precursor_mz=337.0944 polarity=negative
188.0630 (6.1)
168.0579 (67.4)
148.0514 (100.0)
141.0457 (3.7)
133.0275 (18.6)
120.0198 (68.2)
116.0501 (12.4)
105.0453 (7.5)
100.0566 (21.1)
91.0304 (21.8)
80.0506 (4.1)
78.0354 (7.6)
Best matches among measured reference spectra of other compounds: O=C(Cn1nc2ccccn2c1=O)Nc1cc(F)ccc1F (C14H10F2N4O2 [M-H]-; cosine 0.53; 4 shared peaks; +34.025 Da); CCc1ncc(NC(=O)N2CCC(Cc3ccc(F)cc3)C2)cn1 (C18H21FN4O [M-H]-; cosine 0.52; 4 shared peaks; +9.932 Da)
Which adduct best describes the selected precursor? [M-H]-
Determine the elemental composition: C15H16F2N4OS
Best-matching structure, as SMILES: O=C(Nc1nnc(Cc2ccccc2)s1)N1CCCC1C(F)F
MS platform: Bruker timsTOF Pro 2
Energy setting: 60 eV
CCS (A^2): 183.4
